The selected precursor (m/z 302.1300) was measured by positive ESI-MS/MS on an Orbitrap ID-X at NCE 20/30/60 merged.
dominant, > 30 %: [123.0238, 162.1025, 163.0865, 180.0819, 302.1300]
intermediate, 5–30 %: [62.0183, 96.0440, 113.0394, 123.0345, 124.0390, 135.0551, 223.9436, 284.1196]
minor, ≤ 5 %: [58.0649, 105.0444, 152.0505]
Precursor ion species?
[M+H]+
Elemental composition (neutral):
C16H16FN3O2
Peak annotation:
180.0819 C10H11FNO+, 163.0865 C9H11N2O+, 123.0238 C7H4FO+
Which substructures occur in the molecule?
amide; benzene ring; pyridine; aryl fluoride
Tentative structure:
O=C(NCCCNC(=O)c1ccccn1)c1ccc(F)cc1
